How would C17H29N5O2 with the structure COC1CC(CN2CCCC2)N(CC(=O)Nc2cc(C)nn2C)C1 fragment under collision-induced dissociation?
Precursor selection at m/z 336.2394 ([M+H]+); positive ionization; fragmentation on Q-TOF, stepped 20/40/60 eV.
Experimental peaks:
Tall:
265.1668; 336.2398
Medium:
94.0659; 97.0651; 112.0873; 126.0919; 128.1073; 138.0667; 197.1656; 233.1407
Short:
96.0811; 124.0874
Collision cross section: 185.1
